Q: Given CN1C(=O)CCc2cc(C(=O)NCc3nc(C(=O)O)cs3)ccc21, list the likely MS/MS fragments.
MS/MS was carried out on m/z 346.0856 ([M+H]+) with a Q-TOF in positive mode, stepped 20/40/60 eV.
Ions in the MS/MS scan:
91.055:3 115.055:2 117.058:8 118.065:3 132.081:8 142.066:3 160.076:8 188.072:100
Ion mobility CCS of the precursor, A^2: 185.8
